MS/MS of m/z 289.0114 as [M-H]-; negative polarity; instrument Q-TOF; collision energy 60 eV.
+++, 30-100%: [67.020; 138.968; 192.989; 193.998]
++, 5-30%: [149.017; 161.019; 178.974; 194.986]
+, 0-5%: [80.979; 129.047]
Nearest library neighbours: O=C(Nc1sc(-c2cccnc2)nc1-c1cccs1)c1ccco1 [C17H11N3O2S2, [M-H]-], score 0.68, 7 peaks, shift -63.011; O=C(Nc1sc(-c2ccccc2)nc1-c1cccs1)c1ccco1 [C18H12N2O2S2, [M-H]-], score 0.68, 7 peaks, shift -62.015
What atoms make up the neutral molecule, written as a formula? C13H10N2O2S2
Precursor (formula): C13H9N2O2S2-
In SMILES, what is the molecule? Cc1nc(-c2cccs2)c(NC(=O)c2ccco2)s1
Name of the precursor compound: N-[2-methyl-4-(thiophen-2-yl)-1,3-thiazol-5-yl]furan-2-carboxamide
